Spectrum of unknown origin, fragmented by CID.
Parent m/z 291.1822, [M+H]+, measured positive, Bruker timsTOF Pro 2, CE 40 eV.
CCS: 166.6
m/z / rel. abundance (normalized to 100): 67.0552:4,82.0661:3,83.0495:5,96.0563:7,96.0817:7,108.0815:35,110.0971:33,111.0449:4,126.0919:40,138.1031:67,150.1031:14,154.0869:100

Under [M+H]+, neutral M equals 291.1822 - 1.0073 = 290.1749 Da.
Taking C15H22N4O2 from the 11 candidates at 10 ppm (+2.2 ppm error, RDBE 7).
Can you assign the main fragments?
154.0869 C8H12NO2+, loss of C7H11N3
138.1031 C7H12N3+, loss of C8H11NO2
126.0919 C7H12NO+, loss of C8H11N3O
110.0971 C7H12N+, loss of C8H11N3O2
108.0815 C7H10N+, loss of C8H13N3O2
The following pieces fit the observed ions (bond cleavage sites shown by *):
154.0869 *CN1CCCC2CC21C(=O)O
138.1031 *c1nnc2n1CCCCC2
126.0919 *C(=O)C12CC1CCCN2*
110.0971 *CN1CCCC2CC21*
The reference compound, O=C(O)C12CC1CCCN2Cc1nnc2n1CCCCC2, has the formula C15H22N4O2.
